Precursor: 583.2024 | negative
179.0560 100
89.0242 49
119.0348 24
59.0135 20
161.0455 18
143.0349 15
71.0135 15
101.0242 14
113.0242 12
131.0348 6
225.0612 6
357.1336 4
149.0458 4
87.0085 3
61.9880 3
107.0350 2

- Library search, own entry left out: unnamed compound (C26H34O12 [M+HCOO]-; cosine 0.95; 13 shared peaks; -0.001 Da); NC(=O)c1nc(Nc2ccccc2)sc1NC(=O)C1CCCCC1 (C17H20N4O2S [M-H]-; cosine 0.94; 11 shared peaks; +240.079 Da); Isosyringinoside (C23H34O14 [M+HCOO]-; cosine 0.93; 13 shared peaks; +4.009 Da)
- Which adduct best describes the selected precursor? [M+HCOO]-
- Neutral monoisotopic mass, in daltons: 538.2050
- What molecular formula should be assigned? C26H34O12
- Report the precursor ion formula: C27H35O14-
- Key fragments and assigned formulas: 179.0560 C6H11O6-, 161.0455 C6H9O5-, 143.0349 C6H7O4-, 119.0348 C4H7O4-, 101.0242 C4H5O3-, 89.0242 C3H5O3-, 71.0135 C3H3O2-, 59.0135 C2H3O2-
- What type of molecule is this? Lignan glycosides
- What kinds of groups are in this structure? phenol, alcohol, methoxy, glycoside, benzene ring
- Proposed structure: COc1cc(C2OCC(C(OC3OC(CO)C(O)C(O)C3O)c3ccc(O)c(OC)c3)C2CO)ccc1O
- Assigned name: Tanegoside (Not validated)
- Which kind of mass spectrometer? Orbitrap ID-X
- Which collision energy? NCE 15
